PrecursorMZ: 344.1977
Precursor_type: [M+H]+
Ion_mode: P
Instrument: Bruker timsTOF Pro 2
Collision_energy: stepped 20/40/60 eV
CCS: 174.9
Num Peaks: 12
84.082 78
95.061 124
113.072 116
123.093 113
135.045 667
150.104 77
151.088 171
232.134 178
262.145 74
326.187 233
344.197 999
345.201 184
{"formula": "C19H25N3O3", "fragments": "326.187 C19H24N3O2+; 232.134 C14H18NO2+; 151.088 C8H11N2O+; 135.045 C8H7O2+; 95.061 C5H7N2+", "diagnostic_ions": "135.045 = methylenedioxybenzyl or methoxybenzoyl", "smiles": "CC(CCc1ccc2c(c1)OCO2)NC1CCOC1c1nccn1C"}
